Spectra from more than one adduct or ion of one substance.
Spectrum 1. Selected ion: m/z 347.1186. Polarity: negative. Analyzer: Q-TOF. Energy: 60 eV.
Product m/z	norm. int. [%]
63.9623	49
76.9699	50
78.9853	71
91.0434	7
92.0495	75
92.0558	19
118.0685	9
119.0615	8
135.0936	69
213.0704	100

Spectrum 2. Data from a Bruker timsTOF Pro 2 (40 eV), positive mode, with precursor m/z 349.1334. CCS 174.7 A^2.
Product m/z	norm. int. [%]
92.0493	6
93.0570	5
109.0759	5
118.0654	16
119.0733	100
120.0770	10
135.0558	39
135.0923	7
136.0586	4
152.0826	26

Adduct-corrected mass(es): 348.1259 from 347.1186 as [M-H]-, 348.1261 from 349.1334 as [M+H]+.
Question: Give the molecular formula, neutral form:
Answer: C16H20N4O3S
Question: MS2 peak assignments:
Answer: from the [M-H]- precursor, 213.0704 C9H13N2O2S-, 135.0936 C8H11N2-, 92.0495 C6H6N-, 78.9853 CH3O2S-, 76.9699 CHO2S-
Question: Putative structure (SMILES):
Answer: CC(NC(=O)NCc1cccnc1)c1ccccc1NS(C)(=O)=O
Question: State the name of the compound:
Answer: 1-[1-(2-methanesulfonamidophenyl)ethyl]-3-[(pyridin-3-yl)methyl]urea
